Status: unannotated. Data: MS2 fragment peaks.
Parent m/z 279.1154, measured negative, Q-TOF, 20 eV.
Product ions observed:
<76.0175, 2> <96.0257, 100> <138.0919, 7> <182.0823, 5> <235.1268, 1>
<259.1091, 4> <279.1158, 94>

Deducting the [M-H]- adduct from the precursor gives 279.1154 + 1.0073 = 280.1227 Da.
25 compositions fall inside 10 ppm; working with C14H17FN2O3 (+1.3 ppm; RDBE 7).
Peak-by-peak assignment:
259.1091 C14H15N2O3-, loss of hydrogen fluoride (FH)
182.0823 C9H12NO3-, loss of C5H4FN
138.0919 C8H12NO-, loss of C6H4FNO2
96.0257 C5H3FN-, loss of C9H13NO3
Structural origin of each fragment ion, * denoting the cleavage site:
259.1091 *c1cnccc1C(=O)N1CCCC(CC(=O)O)CC1
182.0823 *C(=O)N1CCCC(CC(=O)O)CC1
96.0257 *c1ccncc1F
What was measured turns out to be O=C(O)CC1CCCN(C(=O)c2ccncc2F)CC1, i.e. C14H17FN2O3.
